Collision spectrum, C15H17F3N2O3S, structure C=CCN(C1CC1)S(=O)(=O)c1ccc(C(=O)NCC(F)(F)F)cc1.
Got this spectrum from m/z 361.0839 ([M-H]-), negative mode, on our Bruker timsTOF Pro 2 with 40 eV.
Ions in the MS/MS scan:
high (> 30 %): [201.041]
mid (5–30 %): [225.999 [C9H5FNO3S-]	181.035	178.032	139.994 [C6H4O2S-]	103.996 [C3F2NO-]	76.001 [C2F2N-]]
low (≤ 5 %): [196.994	161.029	160.043 [C6H10NO2S-]	158.025	149.028	124.003 [C3HF3NO-]]
